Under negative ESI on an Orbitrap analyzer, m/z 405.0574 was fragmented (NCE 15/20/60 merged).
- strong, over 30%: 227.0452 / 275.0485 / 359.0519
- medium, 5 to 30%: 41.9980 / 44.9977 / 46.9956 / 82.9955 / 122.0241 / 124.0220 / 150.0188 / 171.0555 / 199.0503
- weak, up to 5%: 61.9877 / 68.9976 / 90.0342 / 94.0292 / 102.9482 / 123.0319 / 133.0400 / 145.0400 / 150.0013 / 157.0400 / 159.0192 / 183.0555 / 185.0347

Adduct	[M+HCOO]-
Neutral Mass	360.0602
Precursor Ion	C18H17N2O5S2-
Fragments	359.0519 C17H15N2O3S2-, 275.0485 C13H11N2O3S-, 227.0452 C12H7N2O3-
Neutral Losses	CH2O2 (formic acid from the adduct) to 359.0519
Diagnostic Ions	41.9980 = cyanate
Formula	C17H16N2O3S2
Rdbe	11
Groups	amide; alcohol; thioether; pyridine; furan; thiophene
Smiles	CSc1ncccc1C(=O)NCC(O)(c1ccoc1)c1cccs1
Name	N-[2-(furan-3-yl)-2-hydroxy-2-(thiophen-2-yl)ethyl]-2-(methylsulfanyl)pyridine-3-carboxamide
